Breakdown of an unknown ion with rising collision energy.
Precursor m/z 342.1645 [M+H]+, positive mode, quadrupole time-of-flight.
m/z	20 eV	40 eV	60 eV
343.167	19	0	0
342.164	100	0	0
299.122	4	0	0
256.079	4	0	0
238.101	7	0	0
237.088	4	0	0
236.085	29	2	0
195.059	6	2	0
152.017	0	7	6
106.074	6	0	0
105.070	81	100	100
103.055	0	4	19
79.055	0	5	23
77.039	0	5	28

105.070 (C8H9+) becomes the base peak at high energy, while 342.164 (C19H24N3OS+) holds that role at low energy.
Major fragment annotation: 236.085 C11H14N3OS+; 105.070 C8H9+; 103.055 C8H7+; 79.055 C6H7+; 77.039 C6H5+
Which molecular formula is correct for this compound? C19H23N3OS
Putative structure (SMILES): c1ccc(C)c(CN2CCN(C(=O)c3csc(C4CC4)n3)CC2)c1
